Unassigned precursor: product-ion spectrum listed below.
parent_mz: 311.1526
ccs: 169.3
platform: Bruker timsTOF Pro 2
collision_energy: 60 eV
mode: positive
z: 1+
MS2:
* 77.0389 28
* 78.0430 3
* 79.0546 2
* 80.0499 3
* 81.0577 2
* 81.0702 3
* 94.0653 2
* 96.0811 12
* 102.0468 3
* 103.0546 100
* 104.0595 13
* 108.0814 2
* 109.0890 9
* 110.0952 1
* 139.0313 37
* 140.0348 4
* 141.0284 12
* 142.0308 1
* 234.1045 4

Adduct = [M+H]+
Formula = C16H23ClN2O2
Smiles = CNC(=O)CC1(O)CCCN(CCc2cccc(Cl)c2)C1
Name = 2-{1-[2-(3-chlorophenyl)ethyl]-3-hydroxypiperidin-3-yl}-N-methylacetamide
